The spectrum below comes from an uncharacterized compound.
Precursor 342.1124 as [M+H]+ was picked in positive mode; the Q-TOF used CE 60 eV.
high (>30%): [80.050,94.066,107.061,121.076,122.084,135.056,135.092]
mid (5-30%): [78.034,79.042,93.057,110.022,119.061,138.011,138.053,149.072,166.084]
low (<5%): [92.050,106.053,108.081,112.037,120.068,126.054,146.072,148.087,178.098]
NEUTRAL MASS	341.1043
PRECURSOR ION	C17H17ClN5O+
FRAGMENTS	135.056 C7H7N2O+; 121.076 C7H9N2+; 80.050 C5H6N+
FORMULA	C17H16ClN5O
RDBE	12
GROUPS	amide; aniline nitrogen; benzene ring; pyridine; pyrazole; aryl chloride
SMILES	CN(C)c1ccc(C(=O)Nc2cnn(-c3ccccc3Cl)c2)cn1
